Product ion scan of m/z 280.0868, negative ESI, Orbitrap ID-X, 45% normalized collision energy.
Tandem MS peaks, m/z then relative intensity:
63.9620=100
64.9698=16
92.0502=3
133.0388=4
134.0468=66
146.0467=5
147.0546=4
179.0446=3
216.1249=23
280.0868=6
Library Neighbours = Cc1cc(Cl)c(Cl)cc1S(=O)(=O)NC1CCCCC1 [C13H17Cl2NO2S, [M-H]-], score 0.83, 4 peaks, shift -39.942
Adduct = [M-H]-
Formula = C11H15N5O2S
Neutral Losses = O2S (sulfur dioxide) to 216.1249
Smiles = O=S1(=O)CCC(CNc2ncnc3[nH]ncc23)CC1
